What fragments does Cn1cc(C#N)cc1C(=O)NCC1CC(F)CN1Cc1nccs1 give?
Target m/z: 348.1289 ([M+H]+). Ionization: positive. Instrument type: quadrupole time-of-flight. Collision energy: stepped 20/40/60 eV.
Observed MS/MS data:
high (> 30 %): 133.040; 263.131; 348.130 | mid (5–30 %): 78.035; 94.066; 98.006; 105.045; 114.072; 119.061; 199.071; 242.077 | low (≤ 5 %): 86.007; 157.078; 234.104; 243.125
